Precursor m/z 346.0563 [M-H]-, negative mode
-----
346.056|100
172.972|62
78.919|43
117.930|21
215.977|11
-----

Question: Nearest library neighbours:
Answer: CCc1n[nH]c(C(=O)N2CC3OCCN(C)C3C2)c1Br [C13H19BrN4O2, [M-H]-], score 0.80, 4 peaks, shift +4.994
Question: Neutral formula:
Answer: C16H18BrN3O
Question: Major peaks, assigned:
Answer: 215.977 C6H7BrN3O-; 172.972 C5H6BrN2-; 78.919 Br-
Question: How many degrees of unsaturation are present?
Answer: 9
Question: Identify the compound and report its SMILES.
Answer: CCc1n[nH]c(C(=O)NC2CCc3ccccc3C2)c1Br
Question: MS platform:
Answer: Bruker timsTOF Pro 2
Question: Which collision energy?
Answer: stepped 20/40/60 eV
Question: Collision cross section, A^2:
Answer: 180.9
